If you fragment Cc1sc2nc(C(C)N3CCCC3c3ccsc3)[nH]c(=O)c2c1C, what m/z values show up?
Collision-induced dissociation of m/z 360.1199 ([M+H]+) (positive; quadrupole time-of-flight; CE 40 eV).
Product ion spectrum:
m/z 126.0381, intensità 3
m/z 137.0427, intensità 16
m/z 154.0331, intensità 13
m/z 164.0535, intensità 2
m/z 180.0851, intensità 10
m/z 189.0489, intensità 5
m/z 207.0594, intensità 100
Ion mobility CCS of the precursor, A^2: 182.9
